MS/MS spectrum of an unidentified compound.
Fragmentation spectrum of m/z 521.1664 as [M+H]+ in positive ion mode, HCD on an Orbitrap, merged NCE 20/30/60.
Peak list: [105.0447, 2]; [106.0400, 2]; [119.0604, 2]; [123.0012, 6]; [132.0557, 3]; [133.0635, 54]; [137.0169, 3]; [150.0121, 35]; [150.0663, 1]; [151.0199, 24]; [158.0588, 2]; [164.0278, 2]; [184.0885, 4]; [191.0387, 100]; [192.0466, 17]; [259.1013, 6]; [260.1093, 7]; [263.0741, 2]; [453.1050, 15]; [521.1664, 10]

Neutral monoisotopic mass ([M+H]+): 521.1664 - 1.0073 = 520.1591 Da
formula_candidates=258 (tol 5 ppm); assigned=C27H28N4O3S2; error=-2.2 ppm; rdbe=16
The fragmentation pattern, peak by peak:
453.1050 C22H21N4O3S2+, loss of C5H8
259.1013 C13H15N4S+, loss of C14H14O3S
191.0387 C8H7N4S+, loss of C19H22O3S
184.0885 C13H12O+, loss of C14H17N4O2S2
Fragment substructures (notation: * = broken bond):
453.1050 *Sc1nnc(COc2ccc(-c3ccc(S(C)(=O)=O)cc3)c(C)c2)n1-c1cccnc1
259.1013 *Cc1nnc(SC2CCCC2)n1-c1cccnc1
191.0387 *Cc1nnc(S*)n1-c1cccnc1
184.0885 *Oc1ccc(-c2ccc(*)cc2)c(C)c1
Formula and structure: C27H28N4O3S2; Cc1cc(OCc2nnc(SC3CCCC3)n2-c2cccnc2)ccc1-c1ccc(S(C)(=O)=O)cc1
